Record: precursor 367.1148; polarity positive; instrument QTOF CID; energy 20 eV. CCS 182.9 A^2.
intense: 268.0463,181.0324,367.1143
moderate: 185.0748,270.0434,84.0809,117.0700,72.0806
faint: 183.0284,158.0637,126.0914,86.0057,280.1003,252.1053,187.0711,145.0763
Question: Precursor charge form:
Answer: [M+H]+
Question: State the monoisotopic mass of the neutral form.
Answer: 366.1072
Question: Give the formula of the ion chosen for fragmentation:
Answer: C17H23N2O3S2+
Question: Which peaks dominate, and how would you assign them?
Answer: 268.0463 C12H14NO2S2+, 185.0748 C8H13N2OS+, 181.0324 C9H9O2S+, 158.0637 C7H12NOS+, 117.0700 C9H9+, 84.0809 C5H10N+, 72.0806 C4H10N+
Question: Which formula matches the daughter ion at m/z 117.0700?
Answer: C9H9+
Question: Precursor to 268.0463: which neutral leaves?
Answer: C5H9NO
Question: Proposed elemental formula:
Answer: C17H22N2O3S2
Question: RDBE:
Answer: 8
Question: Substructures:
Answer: amide, sulfonamide, thioether, benzene ring
Question: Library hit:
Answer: N-cyclopropyl-3-(2,3-dihydro-1H-indene-5-sulfonyl)-N-methyl-1,3-thiazolidine-4-carboxamide
Question: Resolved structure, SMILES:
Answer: CN(C(=O)C1CSCN1S(=O)(=O)c1ccc2c(c1)CCC2)C1CC1
